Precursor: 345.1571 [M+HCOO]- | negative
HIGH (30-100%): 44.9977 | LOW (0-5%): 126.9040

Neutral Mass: 300.1586
Formula: C16H20N4O2
Smiles: Cc1ccc(NC(=O)NCCCn2ncccc2=O)c(C)c1
Instrument: Orbitrap ID-X
Collision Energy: NCE 60
